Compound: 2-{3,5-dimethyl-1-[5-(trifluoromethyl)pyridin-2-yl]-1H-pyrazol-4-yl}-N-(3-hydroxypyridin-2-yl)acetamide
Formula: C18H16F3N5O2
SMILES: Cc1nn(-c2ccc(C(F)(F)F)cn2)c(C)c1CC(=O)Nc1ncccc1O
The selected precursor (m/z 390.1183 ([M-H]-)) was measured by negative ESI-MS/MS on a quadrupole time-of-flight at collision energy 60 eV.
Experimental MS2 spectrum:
239.047 = 21
211.049 = 116
185.033 = 89
109.041 = 1000
82.031 = 22
CCS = 194.4
